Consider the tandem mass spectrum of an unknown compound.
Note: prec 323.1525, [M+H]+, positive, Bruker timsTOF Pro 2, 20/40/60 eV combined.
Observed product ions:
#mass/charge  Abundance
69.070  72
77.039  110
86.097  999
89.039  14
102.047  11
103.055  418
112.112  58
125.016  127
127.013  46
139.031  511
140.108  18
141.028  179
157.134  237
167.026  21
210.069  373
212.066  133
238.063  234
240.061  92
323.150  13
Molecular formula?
C17H23ClN2O2
Putative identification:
2-[3-(2-chlorophenyl)propanamido]-N-cyclopentylpropanamide
Top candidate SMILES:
C(Cc1ccccc1Cl)C(=O)NC(C)C(=O)NC1CCCC1
